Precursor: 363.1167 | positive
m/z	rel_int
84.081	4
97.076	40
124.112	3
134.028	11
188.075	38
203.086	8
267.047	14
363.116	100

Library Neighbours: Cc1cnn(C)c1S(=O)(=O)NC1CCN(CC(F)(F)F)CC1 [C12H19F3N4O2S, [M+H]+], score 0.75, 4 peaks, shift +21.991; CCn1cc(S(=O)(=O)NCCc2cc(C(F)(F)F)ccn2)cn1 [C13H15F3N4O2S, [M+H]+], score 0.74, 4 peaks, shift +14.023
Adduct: [M+H]+
Neutral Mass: 362.1082
Formula: C13H22N4O4S2
Diagnostic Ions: 84.081 = tetrahydropyridinium (piperidine type)
Smiles: C1CC1S(=O)(=O)N1CCCC(NS(=O)(=O)c2c(C)cnn2C)C1
Instrument: Bruker timsTOF Pro 2
Collision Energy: 20 eV
Ccs: 172.1
